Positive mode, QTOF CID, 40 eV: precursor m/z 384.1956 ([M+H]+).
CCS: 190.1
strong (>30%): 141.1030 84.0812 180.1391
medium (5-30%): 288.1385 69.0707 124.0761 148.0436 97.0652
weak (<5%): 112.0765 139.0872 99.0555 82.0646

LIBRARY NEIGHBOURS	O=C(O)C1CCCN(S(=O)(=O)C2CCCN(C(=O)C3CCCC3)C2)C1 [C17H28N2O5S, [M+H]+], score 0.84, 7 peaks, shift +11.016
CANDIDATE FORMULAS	C17H27FN5O2P (-0.8 ppm), C18H29N3O4S (+1.2 ppm), C13H30ClN7O2S (+3.4 ppm), C16H32ClFN3O2P (-5.6 ppm); 64 CHNOPSFCl formulas within 10 ppm
FORMULA	C18H29N3O4S
SMILES	C1CCCC1C(=O)N1CCCC(S(=O)(=O)NCc2cc(C(C)C)no2)C1
